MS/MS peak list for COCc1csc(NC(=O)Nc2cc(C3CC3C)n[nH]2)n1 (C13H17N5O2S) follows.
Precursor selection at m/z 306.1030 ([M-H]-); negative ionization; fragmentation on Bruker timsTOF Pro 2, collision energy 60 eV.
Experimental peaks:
SHORT (up to 5%): 108.056, 128.007, 134.072
MEDIUM (5 to 30%): 83.990, 97.995, 111.002, 113.018, 121.065, 136.087, 160.052
TALL (over 30%): 95.024, 121.027, 147.044, 162.068
